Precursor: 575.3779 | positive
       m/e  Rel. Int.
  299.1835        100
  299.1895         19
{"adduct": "[2M+Na]+", "neutral_mass": "276.1950", "formula": "C15H24N4O", "precursor_ion": "C30H48N8NaO2+", "fragments": "299.1835 C15H24N4NaO+", "instrument": "Bruker timsTOF Pro 2", "collision_energy": "40 eV", "ccs": "242.6"}
